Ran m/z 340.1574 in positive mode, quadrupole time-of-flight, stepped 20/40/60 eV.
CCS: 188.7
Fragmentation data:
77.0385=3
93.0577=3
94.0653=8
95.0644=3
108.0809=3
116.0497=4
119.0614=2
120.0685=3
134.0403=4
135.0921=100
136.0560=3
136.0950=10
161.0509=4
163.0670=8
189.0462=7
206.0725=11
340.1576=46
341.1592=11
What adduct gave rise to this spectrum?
[M+H]+
What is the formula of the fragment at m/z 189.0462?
C10H6FN2O+
Neutral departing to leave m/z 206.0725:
C8H10N2
Diagnostic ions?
77.0385 = phenyl
Empirical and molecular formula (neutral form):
C18H18FN5O
Determine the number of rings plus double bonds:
12
functional_groups:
amide, benzene ring, pyrazole, aryl fluoride
Can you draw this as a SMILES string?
Cn1ncc2c1CCCC2NC(=O)c1ccc(-n2cccn2)c(F)c1
